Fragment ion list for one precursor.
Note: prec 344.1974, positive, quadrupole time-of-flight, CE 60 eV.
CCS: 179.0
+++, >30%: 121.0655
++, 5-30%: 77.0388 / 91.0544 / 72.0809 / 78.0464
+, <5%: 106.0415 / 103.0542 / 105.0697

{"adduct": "[M+H]+", "formula": "C19H25N3O3", "smiles": "C(C)(C)C(NC(=O)CCc1ccc(OC)cc1)c1nc(C2CC2)no1"}
